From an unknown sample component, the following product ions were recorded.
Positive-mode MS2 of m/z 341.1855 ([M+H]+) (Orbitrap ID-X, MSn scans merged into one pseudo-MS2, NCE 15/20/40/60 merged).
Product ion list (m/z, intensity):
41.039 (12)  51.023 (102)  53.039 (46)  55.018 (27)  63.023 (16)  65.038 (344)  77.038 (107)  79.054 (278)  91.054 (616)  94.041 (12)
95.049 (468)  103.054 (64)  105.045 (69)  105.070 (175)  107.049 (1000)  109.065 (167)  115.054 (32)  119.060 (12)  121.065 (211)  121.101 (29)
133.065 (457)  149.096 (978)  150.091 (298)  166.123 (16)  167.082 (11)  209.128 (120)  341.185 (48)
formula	C20H24N2O3
smiles	CC(C)Oc1ccccc1CNC(=O)NC1c2ccccc2CC1O
